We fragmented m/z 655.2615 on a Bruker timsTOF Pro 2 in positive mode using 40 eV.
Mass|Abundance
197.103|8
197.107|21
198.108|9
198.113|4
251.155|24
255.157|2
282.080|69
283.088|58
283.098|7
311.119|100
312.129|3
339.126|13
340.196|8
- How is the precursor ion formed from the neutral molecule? [2M+Na]+
- Molecular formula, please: C16H20N4OS
- Functional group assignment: amide, aniline nitrogen, benzene ring
- What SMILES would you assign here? CCc1nnsc1C(=O)N1c2ccccc2N(C)CCC1C
